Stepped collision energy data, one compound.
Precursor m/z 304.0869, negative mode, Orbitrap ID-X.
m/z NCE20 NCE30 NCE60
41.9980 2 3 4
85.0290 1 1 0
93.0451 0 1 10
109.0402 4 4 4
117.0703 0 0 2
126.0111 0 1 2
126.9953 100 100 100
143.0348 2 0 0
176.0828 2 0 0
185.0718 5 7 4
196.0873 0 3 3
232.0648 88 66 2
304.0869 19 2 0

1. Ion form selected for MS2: [M-H]-
2. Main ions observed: 232.0648 C12H11ClN3-, 126.9953 C6H4ClO-
3. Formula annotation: C15H16ClN3O2
4. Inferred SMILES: Cc1cc(CNC(=O)C(C)Oc2cccc(Cl)c2)ncn1
